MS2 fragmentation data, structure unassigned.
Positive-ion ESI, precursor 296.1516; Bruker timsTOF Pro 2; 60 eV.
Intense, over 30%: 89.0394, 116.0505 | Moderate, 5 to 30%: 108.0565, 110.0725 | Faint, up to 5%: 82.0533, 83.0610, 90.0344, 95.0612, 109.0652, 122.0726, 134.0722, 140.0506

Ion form [M+H]+; neutral M computed as 296.1516 - 1.0073 = 295.1443.
My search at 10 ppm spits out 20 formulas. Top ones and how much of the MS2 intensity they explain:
C13H18FN5O2 -0.4 ppm, 100%
C14H22N3O2P -2.2 ppm, 99%
C16H17N5O +3.4 ppm, 100%
Tie-break: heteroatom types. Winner C16H17N5O (+3.4 ppm, RDBE 11); runner-up C13H18FN5O2 needs more element kinds.
Fragment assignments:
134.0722 C7H8N3+, loss of C9H10N2O
116.0505 C8H6N+, loss of C8H12N4O
110.0725 C5H8N3+, loss of C11H10N2O
108.0565 C5H6N3+, loss of C11H12N2O
95.0612 C5H7N2+, loss of C11H11N3O
89.0394 C7H5+, loss of C9H13N5O
82.0533 C4H6N2+, loss of C12H12N3O
The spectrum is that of 4-({[1-(1-methyl-1H-pyrazol-4-yl)-2-oxopyrrolidin-3-yl]amino}methyl)benzonitrile, C16H17N5O, SMILES Cn1cc(N2CCC(NCc3ccc(C#N)cc3)C2=O)cn1.
Record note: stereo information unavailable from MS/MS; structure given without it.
